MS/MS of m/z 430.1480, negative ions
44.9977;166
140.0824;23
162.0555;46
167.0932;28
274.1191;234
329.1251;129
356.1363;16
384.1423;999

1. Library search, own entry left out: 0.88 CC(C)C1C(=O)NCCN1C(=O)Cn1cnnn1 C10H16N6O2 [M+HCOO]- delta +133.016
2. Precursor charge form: [M+HCOO]-
3. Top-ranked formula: C17H19N7O4
4. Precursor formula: C18H20N7O6-
5. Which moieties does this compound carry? amide, piperazine, furan
6. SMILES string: Cc1oc(-c2ccco2)nc1CC(=O)N1CCN(C(=O)Cn2cnnn2)CC1
7. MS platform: Orbitrap ID-X
8. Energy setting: 15% (normalized)
